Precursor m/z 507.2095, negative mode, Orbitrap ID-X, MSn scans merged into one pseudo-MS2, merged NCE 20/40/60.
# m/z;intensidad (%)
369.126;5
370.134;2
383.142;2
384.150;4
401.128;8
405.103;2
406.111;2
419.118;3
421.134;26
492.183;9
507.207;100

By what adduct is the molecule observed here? [M-H]-. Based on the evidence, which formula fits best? C24H31ClF2N6O2. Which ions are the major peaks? 492.183 C23H27ClF2N6O2-. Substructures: alcohol, aniline nitrogen, benzene ring, piperidine, imidazole, pyrimidine, aryl chloride. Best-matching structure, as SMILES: c12ccc(Nc3nc(N4CC(C)C(F)(F)C(C)C4)ncc3Cl)cc1n(CCC(C)(C)O)c(=O)n2C.
